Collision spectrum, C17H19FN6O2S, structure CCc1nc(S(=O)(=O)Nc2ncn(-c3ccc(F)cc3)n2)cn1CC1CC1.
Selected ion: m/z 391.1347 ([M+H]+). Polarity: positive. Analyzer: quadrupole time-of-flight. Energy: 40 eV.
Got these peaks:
MINOR (below 5%): 95.0607 [C5H7N2+] / 109.0765 [C6H9N2+] | MODERATE (5-30%): 82.0656 / 94.0659 / 97.0769 [C5H9N2+] / 110.0971 / 121.0769 / 134.0850 / 151.1238 / 177.0339 / 178.0659 / 191.0736 / 203.0734 / 231.0807 / 231.1044 / 337.0884 [C13H14FN6O2S+] | MAJOR (above 30% of base peak): 149.1083 / 159.0234 / 179.0739 [C8H8FN4+] / 213.0704
Ion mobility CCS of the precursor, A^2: 196.0
